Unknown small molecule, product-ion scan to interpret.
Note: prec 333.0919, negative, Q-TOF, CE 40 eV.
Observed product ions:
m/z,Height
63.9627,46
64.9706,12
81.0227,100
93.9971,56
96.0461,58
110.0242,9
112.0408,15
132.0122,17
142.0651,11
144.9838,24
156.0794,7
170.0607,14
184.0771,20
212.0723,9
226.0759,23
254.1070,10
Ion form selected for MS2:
[M-H]-
Best-fit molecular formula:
C16H18N2O4S
Which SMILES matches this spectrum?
CNS(=O)(=O)c1ccc(C(=O)NC2(c3ccccc3)CCC2)o1
